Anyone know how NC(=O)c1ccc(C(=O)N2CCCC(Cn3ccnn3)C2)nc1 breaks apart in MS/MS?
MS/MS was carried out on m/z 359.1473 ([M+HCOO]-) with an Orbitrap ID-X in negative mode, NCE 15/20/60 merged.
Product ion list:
	41.9981 25
	44.9978 100
	313.1421 97
	359.1475 3
